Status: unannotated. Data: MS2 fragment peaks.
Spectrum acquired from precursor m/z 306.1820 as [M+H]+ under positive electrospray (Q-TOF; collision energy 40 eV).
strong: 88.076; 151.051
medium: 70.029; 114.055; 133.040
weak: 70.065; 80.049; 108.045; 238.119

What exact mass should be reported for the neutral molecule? 305.1739. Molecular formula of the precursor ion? C16H24N3O3+. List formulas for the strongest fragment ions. 151.051 C7H7N2O2+; 114.055 C5H8NO2+; 88.076 C4H10NO+. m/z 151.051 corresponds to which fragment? C7H7N2O2+. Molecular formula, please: C16H23N3O3. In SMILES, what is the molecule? C1(Oc2cc(CNC(=O)N3CCOCC3)ccn2)CCCC1. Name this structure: N-{[2-(cyclopentyloxy)pyridin-4-yl]methyl}morpholine-4-carboxamide.
